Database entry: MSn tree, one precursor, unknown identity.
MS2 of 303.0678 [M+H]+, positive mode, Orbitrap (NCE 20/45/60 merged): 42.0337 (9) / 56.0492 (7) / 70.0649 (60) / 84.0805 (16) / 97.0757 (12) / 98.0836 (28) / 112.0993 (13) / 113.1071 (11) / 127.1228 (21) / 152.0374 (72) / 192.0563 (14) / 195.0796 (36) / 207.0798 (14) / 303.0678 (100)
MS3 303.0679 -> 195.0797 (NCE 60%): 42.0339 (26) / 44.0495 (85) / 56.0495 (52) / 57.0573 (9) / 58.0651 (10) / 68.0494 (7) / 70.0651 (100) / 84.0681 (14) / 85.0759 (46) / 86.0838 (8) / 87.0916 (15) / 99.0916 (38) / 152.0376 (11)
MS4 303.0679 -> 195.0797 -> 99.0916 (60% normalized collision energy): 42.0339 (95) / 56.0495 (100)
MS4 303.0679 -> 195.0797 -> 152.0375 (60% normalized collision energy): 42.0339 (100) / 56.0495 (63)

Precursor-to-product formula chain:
C8H19N2O6S2+ -(C2H4O3S)-> C6H15N2O3S+ -(CH4O3S)-> C5H11N2+
C8H19N2O6S2+ -(C2H4O3S)-> C6H15N2O3S+ -(C2H5N)-> C4H10NO3S+
formula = C8H18N2O6S2
smiles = O=S(=O)(O)CCN1CCN(CCS(=O)(=O)O)CC1
name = PIPES
